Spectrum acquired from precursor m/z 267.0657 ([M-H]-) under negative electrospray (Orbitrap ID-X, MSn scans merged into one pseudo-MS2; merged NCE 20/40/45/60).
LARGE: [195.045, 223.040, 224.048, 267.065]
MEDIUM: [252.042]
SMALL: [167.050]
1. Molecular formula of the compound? C16H12O4
2. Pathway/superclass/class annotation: Polyketides / Polycyclic aromatic polyketides / Anthraquinones and anthrones
3. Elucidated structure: COc1c(C)c(O)cc2c1C(=O)c1ccccc1C2=O
4. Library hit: Rubiadin 1-methyl ether
